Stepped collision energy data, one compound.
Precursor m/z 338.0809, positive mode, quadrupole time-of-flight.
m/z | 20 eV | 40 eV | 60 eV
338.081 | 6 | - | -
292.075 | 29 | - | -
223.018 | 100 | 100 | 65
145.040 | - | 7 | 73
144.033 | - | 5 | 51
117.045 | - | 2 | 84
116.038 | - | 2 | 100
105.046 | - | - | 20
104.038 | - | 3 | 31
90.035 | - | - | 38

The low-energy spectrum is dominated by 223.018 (C9H7N2O3S+), the high-energy spectrum by 116.038 (C7H4N2+).
Q: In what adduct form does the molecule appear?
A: [M+H]+
Q: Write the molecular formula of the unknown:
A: C14H15N3O5S
Q: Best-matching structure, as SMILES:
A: CS(=O)(=O)c1nc(C(=O)N2CCCC2C(=O)O)c2ccccn12
